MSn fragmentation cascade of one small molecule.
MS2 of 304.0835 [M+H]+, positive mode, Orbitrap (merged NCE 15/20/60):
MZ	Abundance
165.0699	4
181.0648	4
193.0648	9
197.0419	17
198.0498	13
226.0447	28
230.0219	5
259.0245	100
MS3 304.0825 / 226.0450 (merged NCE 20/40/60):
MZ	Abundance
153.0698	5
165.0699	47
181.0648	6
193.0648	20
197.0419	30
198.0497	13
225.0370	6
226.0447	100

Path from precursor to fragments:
C16H18NOS2+, minus C2H8NS gives C14H10OS+
Formula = C16H17NOS2
Smiles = Cc1sc(CN(C)C)c2c1C(=O)c1ccccc1CS2
